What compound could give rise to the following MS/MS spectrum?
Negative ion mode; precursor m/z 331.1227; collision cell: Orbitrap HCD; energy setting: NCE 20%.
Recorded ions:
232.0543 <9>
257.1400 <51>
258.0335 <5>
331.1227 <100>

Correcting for [M-H]-, the parent compound comes out at 331.1227 + 1.0073 = 332.1300 Da.
Tolerance 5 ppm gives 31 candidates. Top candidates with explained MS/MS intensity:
C11H20F4N4OS +1.8 ppm, 100%
C16H20N4O2S -2.2 ppm, 100%
C9H17FN10OS +2.5 ppm, 100%
Parsimony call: C16H20N4O2S (-2.2 ppm, RDBE 9) beats C11H20F4N4OS, which covers the fragments equally but needs more heteroatom kinds.
Working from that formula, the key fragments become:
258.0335 C12H8N3O2S-, loss of C4H11N
232.0543 C11H10N3OS-, loss of C5H9NO
Suggested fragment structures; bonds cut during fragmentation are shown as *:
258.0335 *C(=O)CSc1nc(=O)c(-c2ccccc2)c(N)[nH]1
232.0543 *CSc1nc(=O)c(-c2ccccc2)c(N)[nH]1
The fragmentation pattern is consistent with N(C(=O)CSc1nc(=O)c(-c2ccccc2)c(N)[nH]1)C(C)(C)C, formula C16H20N4O2S.
